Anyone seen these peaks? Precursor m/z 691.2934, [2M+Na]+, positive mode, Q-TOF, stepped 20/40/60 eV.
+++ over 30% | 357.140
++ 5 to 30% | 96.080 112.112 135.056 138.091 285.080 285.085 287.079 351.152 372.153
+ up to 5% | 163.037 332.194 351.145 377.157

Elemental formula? C15H21F3N2O3. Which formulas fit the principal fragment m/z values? 138.091 C8H12NO+, 112.112 C7H14N+, 96.080 C6H10N+. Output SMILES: Cc1occ(C(F)(F)F)c1CN1CC(O)C(CC(=O)N(C)C)C1.
